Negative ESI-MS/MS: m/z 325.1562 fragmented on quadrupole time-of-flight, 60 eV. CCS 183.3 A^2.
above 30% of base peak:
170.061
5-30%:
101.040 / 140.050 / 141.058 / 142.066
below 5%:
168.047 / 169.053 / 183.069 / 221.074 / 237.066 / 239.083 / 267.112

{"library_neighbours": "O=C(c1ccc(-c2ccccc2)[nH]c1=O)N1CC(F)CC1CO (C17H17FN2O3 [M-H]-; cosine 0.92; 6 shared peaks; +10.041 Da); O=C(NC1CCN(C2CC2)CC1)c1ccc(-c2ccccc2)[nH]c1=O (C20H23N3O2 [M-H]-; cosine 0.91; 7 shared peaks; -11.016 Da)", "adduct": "[M-H]-", "formula": "C19H22N2O3", "fragments": "170.061 C11H8NO-, 169.053 C11H7NO-, 142.066 C10H8N-, 140.050 C10H6N-", "smiles": "CC(C)(O)C1CCCN1C(=O)c1ccc(-c2ccccc2)[nH]c1=O", "name": "3-[2-(2-hydroxypropan-2-yl)pyrrolidine-1-carbonyl]-6-phenyl-1,2-dihydropyridin-2-one"}
